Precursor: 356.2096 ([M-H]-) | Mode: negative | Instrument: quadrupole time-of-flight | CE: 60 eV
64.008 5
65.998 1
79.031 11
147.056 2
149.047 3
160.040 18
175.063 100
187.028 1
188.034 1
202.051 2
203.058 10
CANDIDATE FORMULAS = C10H29FN9O2P (+0.8 ppm), C19H27N5O2 (+1.1 ppm), C16H31ClF3N3 (+2.8 ppm), C18H32ClN3O2 (-4.0 ppm), C16H33F2NO3S (+5.5 ppm); 29 CHNOPSFCl formulas within 10 ppm
FORMULA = C19H27N5O2
FRAGMENTS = 203.058 C9H7N4O2-; 175.063 C8H7N4O-; 149.047 C6H5N4O-
SMILES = Cn1ncc2c(=O)[nH]c(CCC(=O)N3CCC(C4CCCCC4)C3)nc21
NAME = 6-[3-(3-cyclohexylpyrrolidin-1-yl)-3-oxopropyl]-1-methyl-1H,4H,5H-pyrazolo[3,4-d]pyrimidin-4-one
